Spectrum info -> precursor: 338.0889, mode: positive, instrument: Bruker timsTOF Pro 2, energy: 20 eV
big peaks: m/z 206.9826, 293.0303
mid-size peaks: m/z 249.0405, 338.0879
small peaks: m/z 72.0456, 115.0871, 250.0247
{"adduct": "[M+H]+", "formula": "C13H15ClF3N3O2", "smiles": "Clc1cc(C(=O)NCCNC(=O)N(C)C)cc(C(F)(F)F)c1", "name": "3-chloro-N-{2-[(dimethylcarbamoyl)amino]ethyl}-5-(trifluoromethyl)benzamide"}
